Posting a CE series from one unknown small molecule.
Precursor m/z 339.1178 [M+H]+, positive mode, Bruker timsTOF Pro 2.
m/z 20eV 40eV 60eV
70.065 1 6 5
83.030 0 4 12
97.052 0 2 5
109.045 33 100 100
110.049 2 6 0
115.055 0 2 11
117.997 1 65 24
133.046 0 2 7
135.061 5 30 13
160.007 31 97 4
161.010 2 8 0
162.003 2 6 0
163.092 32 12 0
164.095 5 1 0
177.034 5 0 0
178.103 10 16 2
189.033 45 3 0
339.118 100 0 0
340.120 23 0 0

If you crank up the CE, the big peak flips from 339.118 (C16H20FN2O3S+) to 109.045 (C7H6F+).
{"formula": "C16H19FN2O3S", "name": "4-({2-[(4-fluorophenyl)methyl]pyrrolidin-1-yl}sulfonyl)-3,5-dimethyl-1,2-oxazole", "smiles": "Cc1noc(C)c1S(=O)(=O)N1CCCC1Cc1ccc(F)cc1"}
